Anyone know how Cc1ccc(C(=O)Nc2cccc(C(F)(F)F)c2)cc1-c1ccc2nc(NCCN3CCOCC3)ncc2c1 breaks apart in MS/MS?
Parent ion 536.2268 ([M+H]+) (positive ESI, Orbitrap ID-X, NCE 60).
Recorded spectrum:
mz | I(rel) | label
114.091 | 1.000 | C6H12NO+
449.158 | 0.694 | C25H20F3N4O+
261.126 | 0.333 | 
70.065 | 0.225 | C4H8N+
84.081 | 0.099 | C5H10N+
260.119 | 0.054 | C17H14N3+
259.110 | 0.053 | 
168.025 | 0.042 | C8H4F2NO+
